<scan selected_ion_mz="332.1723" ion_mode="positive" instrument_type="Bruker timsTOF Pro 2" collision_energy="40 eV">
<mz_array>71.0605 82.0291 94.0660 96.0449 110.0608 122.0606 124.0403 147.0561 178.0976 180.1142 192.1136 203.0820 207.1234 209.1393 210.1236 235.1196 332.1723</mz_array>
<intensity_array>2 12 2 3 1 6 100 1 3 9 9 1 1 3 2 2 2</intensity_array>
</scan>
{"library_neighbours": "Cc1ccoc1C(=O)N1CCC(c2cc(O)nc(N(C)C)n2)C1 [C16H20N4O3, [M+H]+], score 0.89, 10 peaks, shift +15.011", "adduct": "[M+H]+", "neutral_mass": "331.1644", "formula": "C16H21N5O3", "fragments": "192.1136 C10H14N3O+; 124.0403 C6H6NO2+; 82.0291 C4H4NO+", "smiles": "Cc1nc(C(=O)N2CCC(c3cc(O)nc(N(C)C)n3)C2)c(C)o1"}
